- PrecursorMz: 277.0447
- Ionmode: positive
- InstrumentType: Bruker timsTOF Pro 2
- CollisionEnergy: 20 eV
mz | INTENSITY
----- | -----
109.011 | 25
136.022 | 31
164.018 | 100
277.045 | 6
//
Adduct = [M+H]+
Candidate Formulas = C13H9FN2O2S (+2.0 ppm), C10H10F2N2O3S (-2.2 ppm), C10H8ClF3N4 (-5.6 ppm), C8H18ClO4PS (+8.1 ppm); 51 CHNOPSFCl formulas within 10 ppm
Formula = C13H9FN2O2S
Groups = pyridine; thiophene; aryl fluoride
Smiles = O=c1ccc(F)cn1Cc1coc(-c2cccs2)n1
